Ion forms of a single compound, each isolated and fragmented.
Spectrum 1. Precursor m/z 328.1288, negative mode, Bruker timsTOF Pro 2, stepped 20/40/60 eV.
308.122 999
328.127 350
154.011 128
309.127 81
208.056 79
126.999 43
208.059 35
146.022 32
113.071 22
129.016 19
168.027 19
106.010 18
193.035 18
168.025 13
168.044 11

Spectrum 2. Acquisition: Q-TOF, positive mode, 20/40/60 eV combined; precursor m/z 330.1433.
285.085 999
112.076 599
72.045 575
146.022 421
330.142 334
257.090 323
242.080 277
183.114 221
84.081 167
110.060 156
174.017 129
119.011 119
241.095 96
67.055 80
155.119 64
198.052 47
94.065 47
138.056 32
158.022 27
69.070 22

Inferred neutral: 329.1361 from 328.1288 as [M-H]-, 329.1360 from 330.1433 as [M+H]+
Formula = C15H18F3N3O2
Fragments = from the [M-H]- precursor, 308.122 C15H16F2N3O2-; 154.011 C7H2F2NO-; 146.022 C6H3F3N-
Name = N1,N1-dimethyl-N4-(2,4,5-trifluorophenyl)piperidine-1,4-dicarboxamide
Smiles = CN(C)C(=O)N1CCC(C(=O)Nc2cc(F)c(F)cc2F)CC1
